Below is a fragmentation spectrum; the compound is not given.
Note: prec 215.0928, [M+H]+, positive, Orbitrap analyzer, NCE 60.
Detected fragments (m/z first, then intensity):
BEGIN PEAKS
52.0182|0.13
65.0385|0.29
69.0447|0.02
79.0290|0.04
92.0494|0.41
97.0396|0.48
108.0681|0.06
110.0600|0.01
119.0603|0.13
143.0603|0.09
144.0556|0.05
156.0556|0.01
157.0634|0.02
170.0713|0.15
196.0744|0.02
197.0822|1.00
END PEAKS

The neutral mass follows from [M+H]+ as 215.0928 - 1.0073 = 214.0855 Da.
Within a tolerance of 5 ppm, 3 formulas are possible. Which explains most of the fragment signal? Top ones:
C11H10N4O +0.3 ppm, 100%
C7H15FO6 +1.2 ppm, 35%
C11H18S2 +2.5 ppm, 10%
The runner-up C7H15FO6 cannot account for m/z 92.0494, which C11H10N4O explains as C6H6N+.
Selected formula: C11H10N4O (error +0.3 ppm, RDBE 9).
Going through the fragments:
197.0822 C11H9N4+, loss of water (H2O)
170.0713 C10H8N3+, loss of formamide (or NH3 + CO) (CH3NO)
119.0603 C7H7N2+, loss of C4H4N2O
108.0681 C6H8N2+, loss of C5H3N2O
92.0494 C6H6N+, loss of C5H5N3O
79.0290 C4H3N2+, loss of C7H8N2O
Likely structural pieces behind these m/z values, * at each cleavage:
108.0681 *Nc1ccccc1N
92.0494 *c1ccccc1N
79.0290 *c1cnccn1
Answer: BG45; C11H10N4O; Nc1ccccc1NC(=O)c1cnccn1
